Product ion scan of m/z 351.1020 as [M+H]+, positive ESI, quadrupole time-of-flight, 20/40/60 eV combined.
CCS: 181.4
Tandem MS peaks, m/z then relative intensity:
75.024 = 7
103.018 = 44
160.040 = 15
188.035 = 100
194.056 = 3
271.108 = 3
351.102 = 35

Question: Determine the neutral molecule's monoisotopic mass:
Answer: 350.0936
Question: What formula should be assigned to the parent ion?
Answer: C16H19N2O5S+
Question: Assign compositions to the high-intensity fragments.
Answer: 188.035 C10H6NO3+, 160.040 C9H6NO2+, 103.018 C7H3O+, 75.024 C6H3+
Question: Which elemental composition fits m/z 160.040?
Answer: C9H6NO2+
Question: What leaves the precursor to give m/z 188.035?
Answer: C6H13NO2S
Question: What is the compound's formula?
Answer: C16H18N2O5S
Question: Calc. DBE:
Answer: 9
Question: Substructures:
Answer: amide, imide, sulfone, benzene ring, piperidine
Question: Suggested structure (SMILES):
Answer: CN1C(=O)c2ccc(C(=O)N3CCCC(S(C)(=O)=O)C3)cc2C1=O
